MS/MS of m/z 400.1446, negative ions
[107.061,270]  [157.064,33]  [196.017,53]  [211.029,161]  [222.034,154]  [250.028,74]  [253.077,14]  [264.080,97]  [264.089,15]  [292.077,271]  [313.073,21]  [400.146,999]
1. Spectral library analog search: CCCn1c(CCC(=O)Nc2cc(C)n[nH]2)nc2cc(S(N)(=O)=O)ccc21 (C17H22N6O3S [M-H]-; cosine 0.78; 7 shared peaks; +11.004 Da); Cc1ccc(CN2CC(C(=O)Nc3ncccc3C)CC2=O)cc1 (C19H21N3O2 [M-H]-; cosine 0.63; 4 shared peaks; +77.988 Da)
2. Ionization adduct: [M-H]-
3. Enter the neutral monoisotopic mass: 401.1522
4. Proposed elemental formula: C19H23N5O3S
5. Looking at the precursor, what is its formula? C19H22N5O3S-
6. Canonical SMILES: CCCn1c(CCC(=O)Nc2ccc(C)cn2)nc2cc(S(N)(=O)=O)ccc21
7. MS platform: Bruker timsTOF Pro 2
8. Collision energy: stepped 20/40/60 eV
9. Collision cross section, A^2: 202.4
